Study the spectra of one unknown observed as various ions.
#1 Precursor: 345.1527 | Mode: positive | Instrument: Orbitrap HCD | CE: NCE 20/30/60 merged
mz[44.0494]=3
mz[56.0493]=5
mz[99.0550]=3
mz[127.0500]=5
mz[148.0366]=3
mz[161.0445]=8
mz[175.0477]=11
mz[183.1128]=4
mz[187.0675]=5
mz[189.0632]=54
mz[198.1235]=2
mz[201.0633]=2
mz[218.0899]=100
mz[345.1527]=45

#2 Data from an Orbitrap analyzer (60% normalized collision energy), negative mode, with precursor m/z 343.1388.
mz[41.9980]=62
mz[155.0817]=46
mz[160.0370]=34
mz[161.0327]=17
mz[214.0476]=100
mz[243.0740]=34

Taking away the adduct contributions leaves 344.1454 from 345.1527 as [M+H]+; 344.1461 from 343.1388 as [M-H]-.
FORMULA	C15H19F3N4O2
FRAGMENTS	from the [M-H]- precursor, 161.0327 C6H4F3N2-, 41.9980 CNO-
SMILES	c1cnc(C(F)(F)F)cc1N1CCN(C(=O)NCC(C)C)CC1=O
NAME	N-(2-Methylpropyl)-3-oxo-4-[2-(trifluoromethyl)pyridin-4-yl]piperazine-1-carboxamide
